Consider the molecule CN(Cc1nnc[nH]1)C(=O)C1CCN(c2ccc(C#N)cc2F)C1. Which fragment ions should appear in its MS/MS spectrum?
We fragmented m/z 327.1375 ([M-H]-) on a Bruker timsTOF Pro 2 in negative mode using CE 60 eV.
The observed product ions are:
81.0337=3 = C5H5O-
88.0195=7 = C6H2N-
98.0616=9 = C5H8NO-
111.0671=3 = C4H7N4-
115.0300=32 = C7H3N2-
135.0365=100 = C7H4FN2-
141.0451=4 = C9H5N2-
157.0282=5
